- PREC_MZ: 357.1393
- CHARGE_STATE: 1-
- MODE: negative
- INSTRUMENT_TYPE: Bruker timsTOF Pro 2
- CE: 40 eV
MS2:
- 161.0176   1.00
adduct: [M-H]-
neutral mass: 358.1463
candidate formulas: C12H21F3N4O5 (+0.5 ppm), C18H22N4O2S (+0.6 ppm), C15H21ClF2N6 (-5.2 ppm), C17H24ClF5 (-5.8 ppm), C12H27ClN4O4S (+6.8 ppm); 75 CHNOPSFCl formulas within 10 ppm
formula: C18H22N4O2S
rdbe: 10
smiles: c1(C(=O)NC2CCC(=O)NC2C(C)(C)C)cnc(-c2ccccn2)s1
